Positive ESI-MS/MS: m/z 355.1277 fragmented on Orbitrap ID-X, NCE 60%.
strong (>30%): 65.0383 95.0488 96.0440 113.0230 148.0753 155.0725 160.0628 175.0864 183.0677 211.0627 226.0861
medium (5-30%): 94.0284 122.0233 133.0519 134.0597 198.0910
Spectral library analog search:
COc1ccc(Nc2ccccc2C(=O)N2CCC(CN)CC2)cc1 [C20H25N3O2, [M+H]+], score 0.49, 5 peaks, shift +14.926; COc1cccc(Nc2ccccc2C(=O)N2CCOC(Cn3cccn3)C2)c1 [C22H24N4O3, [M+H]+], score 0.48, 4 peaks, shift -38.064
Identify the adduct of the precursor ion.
[M+H]+
Formula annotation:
C19H18N2O5
Identify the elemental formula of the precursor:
C19H19N2O5+
Write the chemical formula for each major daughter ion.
183.0677 C12H9NO+, 175.0864 C10H11N2O+, 148.0753 C9H10NO+, 96.0440 C5H6NO+, 65.0383 C5H5+
Canonical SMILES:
COc1ccc(C2=NN(C(=O)C3CC3C(=O)O)C(c3ccco3)C2)cc1
